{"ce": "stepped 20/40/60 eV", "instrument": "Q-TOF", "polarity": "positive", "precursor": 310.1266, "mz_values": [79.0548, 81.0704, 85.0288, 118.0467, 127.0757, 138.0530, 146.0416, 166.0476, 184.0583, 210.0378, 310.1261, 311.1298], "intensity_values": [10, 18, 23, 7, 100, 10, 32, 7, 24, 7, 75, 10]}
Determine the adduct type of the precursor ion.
[M+H]+
Candidate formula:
C13H18F3NO4
Predicted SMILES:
C1CN(C(=O)CCC2CCCO2)CC1(C(=O)O)C(F)(F)F
Title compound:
1-[3-(oxolan-2-yl)propanoyl]-3-(trifluoromethyl)pyrrolidine-3-carboxylic acid
